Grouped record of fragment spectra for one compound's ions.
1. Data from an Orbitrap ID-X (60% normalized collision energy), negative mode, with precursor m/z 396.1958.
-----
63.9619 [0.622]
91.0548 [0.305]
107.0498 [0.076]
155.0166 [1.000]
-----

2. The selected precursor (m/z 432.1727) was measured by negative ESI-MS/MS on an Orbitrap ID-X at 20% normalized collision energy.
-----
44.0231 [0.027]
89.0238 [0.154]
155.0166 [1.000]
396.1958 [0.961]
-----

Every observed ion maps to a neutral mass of 397.2031 from 396.1958 as [M-H]-, 397.2033 from 432.1727 as [M+Cl]-.
1. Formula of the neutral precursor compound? C19H31N3O4S
2. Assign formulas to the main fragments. from the [M+Cl]- precursor, 396.1958 C19H30N3O4S-, 155.0166 C7H7O2S-
3. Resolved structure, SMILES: C1CC(C)(CNC(=O)C(NS(=O)(=O)c2ccc(C)cc2)C(C)O)CCN1C
